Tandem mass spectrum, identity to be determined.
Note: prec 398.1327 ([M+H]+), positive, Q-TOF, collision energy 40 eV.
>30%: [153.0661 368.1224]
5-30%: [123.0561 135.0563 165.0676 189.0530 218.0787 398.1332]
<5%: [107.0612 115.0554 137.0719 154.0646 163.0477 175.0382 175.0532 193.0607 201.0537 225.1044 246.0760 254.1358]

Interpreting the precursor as [M+H]+ gives M = 398.1327 - 1.0073, i.e. 397.1254 Da.
Elemental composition C18H18F3N3O4 (+1.2 ppm, RDBE 10), picked from 146 formulas within 10 ppm.
Sub-formulas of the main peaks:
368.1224 C17H17F3N3O3+, loss of formaldehyde (CH2O)
218.0787 C10H11F3NO+, loss of C8H8N2O3
193.0607 C9H9N2O3+, loss of C9H10F3NO
189.0530 C9H8F3O+, loss of C9H11N3O3
153.0661 C7H9N2O2+, loss of C11H10F3NO2
Suggested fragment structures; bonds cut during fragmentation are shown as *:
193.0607 *C(=O)Cn1cnc2c(c1=O)COCC2
189.0530 *CCc1ccc(OC(F)(F)F)cc1
153.0661 *n1cnc2c(c1=O)COCC2
It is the C18H18F3N3O4 compound drawn as O=C(Cn1cnc2c(c1=O)COCC2)NCCc1ccc(OC(F)(F)F)cc1.
